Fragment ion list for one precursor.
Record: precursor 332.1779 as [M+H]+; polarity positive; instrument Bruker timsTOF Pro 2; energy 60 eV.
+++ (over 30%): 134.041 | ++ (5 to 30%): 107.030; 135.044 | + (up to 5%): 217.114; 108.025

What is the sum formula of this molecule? C18H22FN3O2. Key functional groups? amide, tertiary amine, nitrile, benzene ring, piperidine, morpholine, aryl fluoride. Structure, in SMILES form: N#Cc1cccc(CN2CCCCC2C(=O)N2CCOCC2)c1F.
